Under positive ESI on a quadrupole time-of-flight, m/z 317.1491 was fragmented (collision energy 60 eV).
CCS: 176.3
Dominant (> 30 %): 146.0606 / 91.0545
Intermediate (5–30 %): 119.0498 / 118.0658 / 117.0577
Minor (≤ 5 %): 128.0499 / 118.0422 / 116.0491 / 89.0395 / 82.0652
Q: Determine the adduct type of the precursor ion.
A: [M+H]+
Q: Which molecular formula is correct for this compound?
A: C17H20N2O4
Q: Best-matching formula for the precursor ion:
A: C17H21N2O4+
Q: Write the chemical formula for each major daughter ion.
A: 146.0606 C9H8NO+, 119.0498 C8H7O+, 91.0545 C7H7+
Q: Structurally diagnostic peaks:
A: 91.0545 = benzyl/tropylium
Q: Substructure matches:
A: carboxylic acid, amide, lactam, benzene ring, piperidine
Q: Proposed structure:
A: O=C(O)CC1CCN(C(=O)CN2Cc3ccccc3C2=O)CC1
